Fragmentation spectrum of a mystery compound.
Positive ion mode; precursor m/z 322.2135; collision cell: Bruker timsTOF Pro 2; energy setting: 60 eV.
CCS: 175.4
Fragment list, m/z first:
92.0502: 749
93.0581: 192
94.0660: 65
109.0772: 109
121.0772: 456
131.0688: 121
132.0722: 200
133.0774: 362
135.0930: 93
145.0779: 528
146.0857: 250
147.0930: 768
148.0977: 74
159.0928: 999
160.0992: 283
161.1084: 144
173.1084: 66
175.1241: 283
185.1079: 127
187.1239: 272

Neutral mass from [M+H]+: 322.2135 - 1.0073 = 321.2062 Da.
15 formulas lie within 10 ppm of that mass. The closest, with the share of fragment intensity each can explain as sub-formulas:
C15H32NO4P -2.1 ppm, 44%
C17H27N3O3 +3.1 ppm, 95%
C15H24FN7 -4.7 ppm, 94%
C10H24FN9O2 +7.9 ppm, 39%
Formula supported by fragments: C17H27N3O3, +3.1 ppm, RDBE 6.
Peak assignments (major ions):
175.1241 C11H15N2+, loss of C6H13NO3
159.0928 C10H11N2+, loss of C7H17NO3
147.0930 C9H11N2+, loss of C8H17NO3
145.0779 C9H9N2+, loss of C8H19NO3
133.0774 C8H9N2+, loss of C9H19NO3
121.0772 C7H9N2+, loss of C10H19NO3
92.0502 C6H6N+, loss of C11H22N2O3
These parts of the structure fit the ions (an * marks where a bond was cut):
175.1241 *CN(CC(*)(C)C)c1cc(C)ccn1
159.0928 *N(CC(*)(C)C)c1cc(C)ccn1
133.0774 *CN(C*)c1cc(C)ccn1
92.0502 *c1cc(C)ccn1
Identified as Cc1ccnc(N2CC(COCC(=O)N(C)C)OC(C)(C)C2)c1 (molecular formula C17H27N3O3).
Stereoisomers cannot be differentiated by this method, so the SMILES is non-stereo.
